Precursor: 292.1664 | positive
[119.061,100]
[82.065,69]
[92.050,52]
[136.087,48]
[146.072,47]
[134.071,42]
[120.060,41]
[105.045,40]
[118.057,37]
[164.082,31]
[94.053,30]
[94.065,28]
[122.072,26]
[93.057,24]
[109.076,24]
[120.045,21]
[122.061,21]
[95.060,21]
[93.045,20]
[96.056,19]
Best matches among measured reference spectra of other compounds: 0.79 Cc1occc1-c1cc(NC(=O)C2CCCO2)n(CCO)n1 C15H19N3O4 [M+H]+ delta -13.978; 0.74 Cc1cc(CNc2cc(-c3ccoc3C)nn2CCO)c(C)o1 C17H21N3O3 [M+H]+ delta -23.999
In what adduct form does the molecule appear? [M+H]+
Which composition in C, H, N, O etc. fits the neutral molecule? C15H21N3O3
Which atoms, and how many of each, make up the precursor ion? C15H22N3O3+
Main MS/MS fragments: 146.072 C8H8N3+, 136.087 C7H10N3+, 134.071 C7H8N3+, 119.061 C7H7N2+, 82.065 C5H8N+
Canonical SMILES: Cc1occc1-c1cc(NC(=O)CC(C)C)n(CCO)n1
Which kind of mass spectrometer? Bruker timsTOF Pro 2
Which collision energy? 60 eV
CCS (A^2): 173.2
